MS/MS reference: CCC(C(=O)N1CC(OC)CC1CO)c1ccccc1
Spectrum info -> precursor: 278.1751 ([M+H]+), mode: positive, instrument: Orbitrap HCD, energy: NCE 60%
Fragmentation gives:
91.054 (100, C7H7+), 82.065 (12, C5H8N+), 55.054 (10, C4H7+), 100.075 (5, C5H10NO+), 114.091 (4, C6H12NO+), 132.102 (3, C6H14NO2+), 80.049 (3, C5H6N+)
